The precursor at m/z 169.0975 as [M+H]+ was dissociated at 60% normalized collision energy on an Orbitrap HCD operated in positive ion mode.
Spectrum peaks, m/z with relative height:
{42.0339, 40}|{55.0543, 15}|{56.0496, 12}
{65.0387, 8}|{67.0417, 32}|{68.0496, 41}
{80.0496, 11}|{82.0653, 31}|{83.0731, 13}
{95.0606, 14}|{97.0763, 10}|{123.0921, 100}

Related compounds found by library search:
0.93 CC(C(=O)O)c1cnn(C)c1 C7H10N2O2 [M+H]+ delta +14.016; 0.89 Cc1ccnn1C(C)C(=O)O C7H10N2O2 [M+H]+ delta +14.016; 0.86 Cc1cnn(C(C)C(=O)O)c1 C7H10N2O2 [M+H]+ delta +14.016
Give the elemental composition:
C8H12N2O2
Can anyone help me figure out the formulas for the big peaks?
123.0921 C7H11N2+, 97.0763 C5H9N2+, 95.0606 C5H7N2+, 80.0496 C5H6N+
Structural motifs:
carboxylic acid; pyrazole
Translate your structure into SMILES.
Cc1n[nH]c(C)c1C(C)C(=O)O
What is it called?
2-(3,5-dimethyl-1H-pyrazol-4-yl)propanoic acid
